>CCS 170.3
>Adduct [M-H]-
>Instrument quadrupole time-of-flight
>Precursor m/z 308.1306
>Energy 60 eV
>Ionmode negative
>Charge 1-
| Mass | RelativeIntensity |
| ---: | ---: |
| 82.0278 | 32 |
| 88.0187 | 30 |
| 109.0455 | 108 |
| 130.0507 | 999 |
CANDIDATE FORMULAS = C16H20FNO4 (+0.8 ppm), C10H24N5O2PS (-3.1 ppm), C14H28ClNS2 (+8.8 ppm); 30 CHNOPSFCl formulas within 10 ppm
FORMULA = C16H20FNO4
PRECURSOR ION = C16H19FNO4-
FRAGMENTS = 130.0507 C5H8NO3-, 109.0455 C7H6F-
SMILES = OC(=O)C1CN(C(=O)CC(C)Cc2cccc(F)c2)CCO1
